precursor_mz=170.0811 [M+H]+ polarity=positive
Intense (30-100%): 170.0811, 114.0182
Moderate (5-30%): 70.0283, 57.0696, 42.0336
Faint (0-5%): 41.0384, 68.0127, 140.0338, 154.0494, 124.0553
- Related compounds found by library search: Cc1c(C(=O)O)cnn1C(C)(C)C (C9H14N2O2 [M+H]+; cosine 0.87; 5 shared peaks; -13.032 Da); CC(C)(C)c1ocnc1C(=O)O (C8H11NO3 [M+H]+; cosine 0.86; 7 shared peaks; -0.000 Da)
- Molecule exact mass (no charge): 169.0739
- Based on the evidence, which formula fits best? C8H11NO3
- Structure, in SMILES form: c1(C(=O)O)cnc(C(C)(C)C)o1
- Instrument: Orbitrap ID-X
- Energy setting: merged NCE 20/45/60
